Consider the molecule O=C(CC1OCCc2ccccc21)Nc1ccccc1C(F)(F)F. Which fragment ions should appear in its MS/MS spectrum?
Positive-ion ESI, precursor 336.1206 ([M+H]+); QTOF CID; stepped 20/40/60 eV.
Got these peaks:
> 77.0385[4]
> 79.0542[5]
> 91.0545[3]
> 103.0544[4]
> 105.0702[16]
> 115.0545[4]
> 133.0653[100]
CCS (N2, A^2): 169.0
